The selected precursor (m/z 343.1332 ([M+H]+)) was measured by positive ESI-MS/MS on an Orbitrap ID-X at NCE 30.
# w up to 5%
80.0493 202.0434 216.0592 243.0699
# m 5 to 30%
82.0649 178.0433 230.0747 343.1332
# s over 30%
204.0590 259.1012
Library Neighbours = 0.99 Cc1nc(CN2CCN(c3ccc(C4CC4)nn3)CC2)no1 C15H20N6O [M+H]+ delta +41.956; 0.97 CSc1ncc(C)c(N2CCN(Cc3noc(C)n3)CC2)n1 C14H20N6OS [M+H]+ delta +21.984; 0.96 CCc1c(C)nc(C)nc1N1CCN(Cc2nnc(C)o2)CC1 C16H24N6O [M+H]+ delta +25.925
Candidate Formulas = C16H18N6OS (-1.0 ppm), C18H21F3OS (-1.7 ppm), C12H20F6O4 (-1.9 ppm), C13H24F2N2O2S2 (+3.5 ppm); 38 CHNOPSFCl formulas within 5 ppm
Formula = C16H18N6OS
Smiles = Cc1nc(CN2CCN(c3ccc(-c4cccs4)nn3)CC2)no1
